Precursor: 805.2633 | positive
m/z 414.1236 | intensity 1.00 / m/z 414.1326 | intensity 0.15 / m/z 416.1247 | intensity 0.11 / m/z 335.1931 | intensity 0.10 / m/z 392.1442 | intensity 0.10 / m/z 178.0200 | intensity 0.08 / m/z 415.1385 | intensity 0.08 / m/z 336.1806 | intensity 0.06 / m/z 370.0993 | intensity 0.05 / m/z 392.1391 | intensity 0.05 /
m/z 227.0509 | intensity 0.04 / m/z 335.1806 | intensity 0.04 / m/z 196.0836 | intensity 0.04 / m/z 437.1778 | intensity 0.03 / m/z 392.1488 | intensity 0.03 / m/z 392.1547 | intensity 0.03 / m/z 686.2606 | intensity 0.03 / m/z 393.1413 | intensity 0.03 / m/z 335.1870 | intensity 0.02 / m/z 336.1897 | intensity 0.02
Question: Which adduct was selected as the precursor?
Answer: [2M+Na]+
Question: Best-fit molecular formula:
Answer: C22H21N3O2S
Question: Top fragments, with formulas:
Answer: 370.0993 C20H17N3NaOS+
Question: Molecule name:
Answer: 4-{[(4-benzyl-5-methyl-4H-1,2,4-triazol-3-yl)sulfanyl]methyl}-6,7-dimethyl-2H-chromen-2-one
Question: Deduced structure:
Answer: Cc1cc2oc(=O)cc(CSc3nnc(C)n3Cc3ccccc3)c2cc1C
Question: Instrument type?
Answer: Bruker timsTOF Pro 2
Question: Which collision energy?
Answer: 20/40/60 eV combined
Question: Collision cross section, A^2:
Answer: 278.1
